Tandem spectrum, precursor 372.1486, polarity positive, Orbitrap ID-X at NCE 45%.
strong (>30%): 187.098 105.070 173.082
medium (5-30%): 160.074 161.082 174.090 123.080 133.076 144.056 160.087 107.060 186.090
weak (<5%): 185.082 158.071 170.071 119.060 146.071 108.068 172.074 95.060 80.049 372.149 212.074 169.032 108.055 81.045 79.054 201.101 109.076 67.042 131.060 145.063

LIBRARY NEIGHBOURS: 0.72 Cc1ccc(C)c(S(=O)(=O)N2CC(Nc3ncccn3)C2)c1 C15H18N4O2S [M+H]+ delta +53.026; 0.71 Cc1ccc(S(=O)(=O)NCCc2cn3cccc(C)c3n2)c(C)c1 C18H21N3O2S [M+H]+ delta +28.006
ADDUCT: [M+H]+
NEUTRAL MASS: 371.1416
CANDIDATE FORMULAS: C14H26FNO7S (-0.2 ppm), C18H21N5O2S (-0.7 ppm), C12H20F3N5O5 (-0.9 ppm), C10H25N7O4S2 (+1.0 ppm), C13H24F3N5S2 (-3.2 ppm); 36 CHNOPSFCl formulas within 5 ppm
FORMULA: C18H21N5O2S
GROUPS: sulfonamide; benzene ring
SMILES: Cc1ccc(C)c(S(=O)(=O)NCCNc2ccc(-n3cccc3)nn2)c1
NAME: N-(2-((6-(1H-pyrrol-1-yl)pyridazin-3-yl)amino)ethyl)-2,5-dimethylbenzenesulfonamide
